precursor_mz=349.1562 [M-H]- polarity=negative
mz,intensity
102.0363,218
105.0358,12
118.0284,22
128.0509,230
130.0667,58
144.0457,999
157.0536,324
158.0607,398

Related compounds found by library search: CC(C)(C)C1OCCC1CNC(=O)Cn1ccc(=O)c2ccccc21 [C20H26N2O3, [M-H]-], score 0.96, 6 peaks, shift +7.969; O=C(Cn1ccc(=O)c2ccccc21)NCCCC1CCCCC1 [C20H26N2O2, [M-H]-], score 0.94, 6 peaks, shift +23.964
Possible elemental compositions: C21H22N2O3 (+1.2 ppm), C11H23FN8O2S (-4.0 ppm), C18H26N2O3S (-8.4 ppm), C16H20F2N6O (-9.1 ppm); 56 CHNOPSFCl formulas within 10 ppm
Which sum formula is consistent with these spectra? C21H22N2O3
Which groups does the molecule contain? amide, benzene ring, pyridine
Best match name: N-[1-(4-ethoxyphenyl)ethyl]-2-(4-oxo-1,4-dihydroquinolin-1-yl)acetamide
SMILES: CCOc1ccc(C(C)NC(=O)Cn2ccc(=O)c3ccccc32)cc1
Instrument: Bruker timsTOF Pro 2
Collision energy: 60 eV
Collision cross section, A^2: 191.5
